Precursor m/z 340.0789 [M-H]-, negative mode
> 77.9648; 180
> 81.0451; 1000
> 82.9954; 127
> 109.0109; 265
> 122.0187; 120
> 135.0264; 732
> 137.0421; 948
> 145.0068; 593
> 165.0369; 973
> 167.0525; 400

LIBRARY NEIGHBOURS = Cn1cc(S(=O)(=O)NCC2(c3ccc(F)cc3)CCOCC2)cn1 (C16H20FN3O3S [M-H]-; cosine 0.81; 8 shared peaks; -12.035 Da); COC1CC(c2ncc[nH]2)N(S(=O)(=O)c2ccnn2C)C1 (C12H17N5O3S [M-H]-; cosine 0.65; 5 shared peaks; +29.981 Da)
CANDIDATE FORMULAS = C10H15F3N5O3P (-0.8 ppm), C14H19N3O3S2 (-1.8 ppm), C14H16F5NOS (-3.2 ppm); 40 CHNOPSFCl formulas within 5 ppm
FORMULA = C14H19N3O3S2
PRECURSOR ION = C14H18N3O3S2-
SMILES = Cn1cc(S(=O)(=O)NCC2(c3cccs3)CCOCC2)cn1
INSTRUMENT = Orbitrap ID-X
COLLISION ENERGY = NCE 60%
